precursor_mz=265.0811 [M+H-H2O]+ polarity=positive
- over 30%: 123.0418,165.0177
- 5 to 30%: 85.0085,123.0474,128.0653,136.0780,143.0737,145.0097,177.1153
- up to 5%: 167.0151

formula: C13H15FN2O2S
fragments: 165.0177 C9H6FS+, 145.0097 C9H5S+
smiles: CC(O)CNC(=O)NCc1cc2cc(F)ccc2s1
instrument: Bruker timsTOF Pro 2
collision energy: 40 eV
ccs: 158.3
